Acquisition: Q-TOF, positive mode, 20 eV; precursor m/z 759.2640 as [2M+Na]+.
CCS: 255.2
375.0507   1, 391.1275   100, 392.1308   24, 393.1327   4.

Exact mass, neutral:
368.1372
Formula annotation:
C20H20N2O5
Peak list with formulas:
391.1275 C20H20N2NaO5+
